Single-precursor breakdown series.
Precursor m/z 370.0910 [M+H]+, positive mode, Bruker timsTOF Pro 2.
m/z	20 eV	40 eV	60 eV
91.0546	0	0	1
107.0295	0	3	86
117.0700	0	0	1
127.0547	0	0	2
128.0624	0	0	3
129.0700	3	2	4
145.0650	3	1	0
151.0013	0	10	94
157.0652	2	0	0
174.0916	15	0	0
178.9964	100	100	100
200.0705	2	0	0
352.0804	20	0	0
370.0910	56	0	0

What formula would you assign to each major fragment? 352.0804 C20H15FNO2S+; 178.9964 C9H4FOS+; 174.0916 C11H12NO+; 151.0013 C8H4FS+. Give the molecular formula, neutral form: C20H16FNO3S. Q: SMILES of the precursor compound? O=C(O)C1CN(C(=O)c2cc3cc(F)ccc3s2)CC1c1ccccc1.
